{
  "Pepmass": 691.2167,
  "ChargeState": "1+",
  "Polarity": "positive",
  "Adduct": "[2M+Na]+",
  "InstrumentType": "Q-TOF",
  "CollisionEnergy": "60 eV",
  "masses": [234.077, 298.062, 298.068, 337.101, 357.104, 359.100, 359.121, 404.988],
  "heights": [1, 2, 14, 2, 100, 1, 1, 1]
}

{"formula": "C14H17F3N2O4", "smiles": "Cc1cc(C(=O)N2CCCC(O)(CC(N)=O)C2)c(C(F)(F)F)o1"}
